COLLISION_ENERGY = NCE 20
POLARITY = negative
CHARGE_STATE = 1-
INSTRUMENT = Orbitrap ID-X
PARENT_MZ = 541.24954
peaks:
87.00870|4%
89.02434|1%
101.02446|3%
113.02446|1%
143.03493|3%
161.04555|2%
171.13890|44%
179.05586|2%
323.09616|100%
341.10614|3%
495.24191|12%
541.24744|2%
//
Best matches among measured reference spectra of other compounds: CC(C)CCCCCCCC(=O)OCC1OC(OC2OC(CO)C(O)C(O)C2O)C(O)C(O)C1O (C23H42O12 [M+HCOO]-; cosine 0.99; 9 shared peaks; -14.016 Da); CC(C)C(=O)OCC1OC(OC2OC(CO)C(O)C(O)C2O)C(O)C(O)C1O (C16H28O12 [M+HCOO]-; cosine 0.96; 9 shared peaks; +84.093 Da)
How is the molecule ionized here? [M+HCOO]-
Neutral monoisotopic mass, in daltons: 496.2520
Which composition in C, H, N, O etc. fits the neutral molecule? C22H40O12
Fragment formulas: 495.24191 C22H39O12-, 171.13890 C10H19O2-, 143.03493 C6H7O4-, 87.00870 C3H3O3-
Write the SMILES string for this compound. CC(C)CCCCCCC(=O)OCC1OC(OC2OC(CO)C(O)C(O)C2O)C(O)C(O)C1O
